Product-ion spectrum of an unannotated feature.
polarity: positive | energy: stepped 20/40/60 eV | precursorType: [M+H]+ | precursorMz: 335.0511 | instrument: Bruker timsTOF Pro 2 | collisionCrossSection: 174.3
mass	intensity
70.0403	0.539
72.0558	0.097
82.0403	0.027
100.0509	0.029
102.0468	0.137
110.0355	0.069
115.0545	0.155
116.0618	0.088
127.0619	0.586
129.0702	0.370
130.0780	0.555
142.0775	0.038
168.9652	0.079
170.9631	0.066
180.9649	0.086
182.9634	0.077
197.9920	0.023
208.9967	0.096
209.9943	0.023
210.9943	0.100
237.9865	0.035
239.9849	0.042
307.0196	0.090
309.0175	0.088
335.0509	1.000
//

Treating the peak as [M+H]+ leaves a neutral of 335.0511 - 1.0073 = 334.0438 Da.
Allowing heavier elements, C14H15BrN4O fits at +2.7 ppm (RDBE 9).
The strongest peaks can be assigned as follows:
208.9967 C10H10Br+, loss of C4H6N4O
130.0780 C10H10+, loss of C4H6BrN4O
129.0702 C10H9+, loss of C4H7BrN4O
127.0619 C4H7N4O+, loss of C10H9Br
70.0403 C2H4N3+, loss of C12H12BrNO
Substructure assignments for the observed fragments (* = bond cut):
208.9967 *C1(c2cccc(Br)c2)CCC1
130.0780 *c1cccc(C2(*)CCC2)c1
129.0702 *c1cccc(C2(*)CCC2)c1
127.0619 *NC(=O)Cn1cncn1
Answer: N-[1-(3-bromophenyl)cyclobutyl]-2-(1H-1,2,4-triazol-1-yl)acetamide; C14H15BrN4O; O=C(Cn1cncn1)NC1(c2cccc(Br)c2)CCC1
